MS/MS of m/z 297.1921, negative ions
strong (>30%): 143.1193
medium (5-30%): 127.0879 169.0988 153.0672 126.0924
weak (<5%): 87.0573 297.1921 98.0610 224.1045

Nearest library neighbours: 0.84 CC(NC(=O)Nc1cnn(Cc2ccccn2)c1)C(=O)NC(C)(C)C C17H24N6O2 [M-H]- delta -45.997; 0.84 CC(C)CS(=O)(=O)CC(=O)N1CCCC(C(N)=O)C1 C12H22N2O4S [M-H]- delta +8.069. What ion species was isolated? [M-H]-. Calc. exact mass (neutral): 298.2005. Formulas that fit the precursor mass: C9H27ClN8O (-0.9 ppm), C14H29ClF2N2 (+2.2 ppm), C14H26N4O3 (-3.7 ppm), C12H25F3N4O (+4.5 ppm), C15H24F2N4 (+8.3 ppm); 11 CHNOPSFCl formulas within 10 ppm. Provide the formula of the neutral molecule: C14H26N4O3. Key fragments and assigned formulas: 169.0988 C8H13N2O2-, 153.0672 C7H9N2O2-, 143.1193 C7H15N2O-, 127.0879 C6H11N2O-, 126.0924 C7H12NO-. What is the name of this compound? N-(butan-2-yl)-2-({[2-(cyclopropylformamido)ethyl]carbamoyl}amino)propanamide. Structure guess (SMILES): CC(NC(=O)NCCNC(=O)C1CC1)C(=O)NC(C)CC. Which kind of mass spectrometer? Bruker timsTOF Pro 2. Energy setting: 20/40/60 eV combined. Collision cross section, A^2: 172.8.
